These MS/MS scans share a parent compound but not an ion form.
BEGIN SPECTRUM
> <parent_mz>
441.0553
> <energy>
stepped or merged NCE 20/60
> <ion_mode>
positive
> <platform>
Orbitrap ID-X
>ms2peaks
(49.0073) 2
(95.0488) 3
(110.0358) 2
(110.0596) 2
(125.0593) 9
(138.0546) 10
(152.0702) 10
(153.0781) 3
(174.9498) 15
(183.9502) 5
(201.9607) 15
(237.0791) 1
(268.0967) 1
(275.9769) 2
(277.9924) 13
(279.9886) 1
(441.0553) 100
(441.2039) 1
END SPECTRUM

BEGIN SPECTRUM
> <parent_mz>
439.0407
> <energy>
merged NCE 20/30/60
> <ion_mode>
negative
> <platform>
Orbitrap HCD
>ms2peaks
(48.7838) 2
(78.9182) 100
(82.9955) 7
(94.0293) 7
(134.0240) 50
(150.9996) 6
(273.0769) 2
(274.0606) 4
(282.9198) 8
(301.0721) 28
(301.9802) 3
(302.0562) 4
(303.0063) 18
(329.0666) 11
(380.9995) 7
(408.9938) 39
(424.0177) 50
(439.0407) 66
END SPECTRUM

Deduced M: 440.0480 from 441.0553 as [M+H]+, 440.0480 from 439.0407 as [M-H]-.
Question: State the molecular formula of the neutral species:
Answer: C20H17BrN4O3
Question: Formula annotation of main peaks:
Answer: from the [M+H]+ precursor, 152.0702 C8H10NO2+, 138.0546 C7H8NO2+, 125.0593 C7H9O2+
Question: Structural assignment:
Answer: c1(Br)cn2c(Nc3ccc(OC)c(OC)c3)c(-c3ccccc3O)nc2cn1
